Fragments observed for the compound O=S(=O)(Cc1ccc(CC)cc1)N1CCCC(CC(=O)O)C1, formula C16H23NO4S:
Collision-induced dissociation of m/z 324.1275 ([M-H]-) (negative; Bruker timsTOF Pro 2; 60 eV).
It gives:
high (> 30 %): [142.087 [C7H12NO2-]]
mid (5–30 %): [91.981 [CH2NO2S-]	64.969 [HO2S-]	63.962 [O2S-]]
